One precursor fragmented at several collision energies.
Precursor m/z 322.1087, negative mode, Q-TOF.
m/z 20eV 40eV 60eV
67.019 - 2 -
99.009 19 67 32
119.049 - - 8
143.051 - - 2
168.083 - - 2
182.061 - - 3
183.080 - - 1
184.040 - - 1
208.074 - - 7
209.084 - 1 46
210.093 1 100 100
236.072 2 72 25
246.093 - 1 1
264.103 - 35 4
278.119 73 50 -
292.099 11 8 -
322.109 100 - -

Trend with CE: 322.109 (C19H16NO4-) dominant early, 210.093 (C14H12NO-) dominant late.
Adduct	[M-H]-
Fragments	292.099 C18H14NO3-; 278.119 C18H16NO2-; 264.103 C17H14NO2-; 236.072 C15H10NO2-; 210.093 C14H12NO-; 99.009 C4H3O3-
Formula	C19H17NO4
Smiles	O=C(O)C1CC(=O)N(c2cccc(-c3ccc4c(c3)CCO4)c2)C1
Name	1-[3-(2,3-dihydro-1-benzofuran-5-yl)phenyl]-5-oxopyrrolidine-3-carboxylic acid
